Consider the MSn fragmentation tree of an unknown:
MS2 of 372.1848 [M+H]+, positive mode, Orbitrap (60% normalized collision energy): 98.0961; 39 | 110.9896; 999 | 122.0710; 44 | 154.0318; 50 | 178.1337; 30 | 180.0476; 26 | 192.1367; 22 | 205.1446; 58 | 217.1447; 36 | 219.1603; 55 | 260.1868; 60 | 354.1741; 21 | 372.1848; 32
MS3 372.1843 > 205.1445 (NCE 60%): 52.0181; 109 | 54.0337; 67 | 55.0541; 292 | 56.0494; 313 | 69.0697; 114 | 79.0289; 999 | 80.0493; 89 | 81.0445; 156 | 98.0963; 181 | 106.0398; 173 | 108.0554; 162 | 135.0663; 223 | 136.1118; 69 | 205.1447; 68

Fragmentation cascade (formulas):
C19H26N5OS+ -(C8H9NOS)-> C11H17N4+
Deduce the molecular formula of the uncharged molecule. C19H25N5OS. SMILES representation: CC1CCN(c2ccc(N3CCN(C(=O)c4cccs4)CC3)nn2)CC1.
